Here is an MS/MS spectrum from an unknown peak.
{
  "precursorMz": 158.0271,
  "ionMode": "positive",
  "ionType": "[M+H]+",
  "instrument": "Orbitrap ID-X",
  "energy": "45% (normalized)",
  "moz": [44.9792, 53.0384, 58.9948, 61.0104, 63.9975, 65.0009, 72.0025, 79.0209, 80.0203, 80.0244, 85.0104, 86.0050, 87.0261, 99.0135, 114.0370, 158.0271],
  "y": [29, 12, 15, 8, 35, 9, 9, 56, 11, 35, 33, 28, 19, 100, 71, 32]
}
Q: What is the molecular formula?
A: C6H7NO2S
Q: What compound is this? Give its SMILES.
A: OC(=O)c1scnc1CC
